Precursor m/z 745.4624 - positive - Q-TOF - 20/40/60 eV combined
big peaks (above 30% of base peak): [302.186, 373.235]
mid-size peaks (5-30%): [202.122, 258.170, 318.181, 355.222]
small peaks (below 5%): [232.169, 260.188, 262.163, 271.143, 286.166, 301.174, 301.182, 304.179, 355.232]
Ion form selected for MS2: [2M+H]+
Exact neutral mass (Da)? 372.2274
What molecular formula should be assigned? C19H28N6O2
Top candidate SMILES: C=CC(C)ONC(=O)N1CCc2nnc(N3CC4CN(C)CC4C3)cc2C1
